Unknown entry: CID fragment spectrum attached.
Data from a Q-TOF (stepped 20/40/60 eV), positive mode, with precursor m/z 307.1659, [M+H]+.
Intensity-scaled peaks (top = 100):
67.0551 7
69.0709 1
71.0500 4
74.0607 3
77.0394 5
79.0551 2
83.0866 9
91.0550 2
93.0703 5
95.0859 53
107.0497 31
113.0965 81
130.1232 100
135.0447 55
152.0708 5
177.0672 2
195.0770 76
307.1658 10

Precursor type [M+H]+; M(neutral) = 307.1659 - 1.0073 = 306.1586 Da.
Candidates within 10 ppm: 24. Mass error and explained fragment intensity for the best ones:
C9H22N8O2S -0.1 ppm, 64%
C16H22N2O4 +2.2 ppm, 93%
C14H24F2N2OS +2.9 ppm, 79%
C11H23ClN6O2 +5.0 ppm, 72%
C10H23N6O3P +5.5 ppm, 65%
m/z 135.0447 is explained by C16H22N2O4 as C8H7O2+; no subformula of C14H24F2N2OS matches it.
Formula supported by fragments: C16H22N2O4, +2.2 ppm, RDBE 7.
Reading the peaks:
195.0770 C9H11N2O3+, loss of C7H12O
135.0447 C8H7O2+, loss of C8H16N2O2
130.1232 C7H16NO+, loss of C9H7NO3
113.0965 C7H13O+, loss of C9H10N2O3
107.0497 C7H7O+, loss of C9H16N2O3
95.0859 C7H11+, loss of C9H12N2O4
83.0866 C6H11+, loss of C10H12N2O4
Fragment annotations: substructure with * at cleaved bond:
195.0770 *NC(=O)NCc1ccc(C(=O)O)cc1
135.0447 *Cc1ccc(C(=O)O)cc1
130.1232 *NC1CCOC(CC)C1
113.0965 *C1CCOC(CC)C1
Match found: C16H22N2O4 / CCC1CC(NC(=O)NCc2ccc(C(=O)O)cc2)CCO1
